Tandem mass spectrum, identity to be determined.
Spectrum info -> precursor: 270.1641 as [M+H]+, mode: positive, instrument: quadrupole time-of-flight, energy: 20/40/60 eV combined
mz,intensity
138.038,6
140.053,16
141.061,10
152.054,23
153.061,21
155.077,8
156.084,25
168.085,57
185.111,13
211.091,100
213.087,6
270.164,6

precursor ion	C13H24N3OS+
formula	C13H23N3OS
smiles	n1c(C(C)(C)C)csc1CCNC(=O)NC(C)C
